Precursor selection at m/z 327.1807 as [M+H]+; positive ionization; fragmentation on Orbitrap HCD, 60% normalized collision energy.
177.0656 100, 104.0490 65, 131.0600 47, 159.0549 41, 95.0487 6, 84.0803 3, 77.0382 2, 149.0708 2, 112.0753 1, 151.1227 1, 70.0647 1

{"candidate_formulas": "C18H22N4O2 (-2.6 ppm), C9H24FN8O2P (-3.0 ppm), C16H21F3N4 (+4.9 ppm); 18 CHNOPSFCl formulas within 5 ppm", "formula": "C18H22N4O2", "fragments": "159.0549 C9H7N2O+, 131.0600 C8H7N2+, 104.0490 C7H6N+", "diagnostic_ions": "84.0803 = tetrahydropyridinium (piperidine type), 77.0382 = phenyl", "groups": "amide; benzene ring; piperidine; pyrazole", "smiles": "Cc1cc(C(=O)N2CCCC(C(=O)NC3CC3)C2)c2[nH]ncc2c1"}
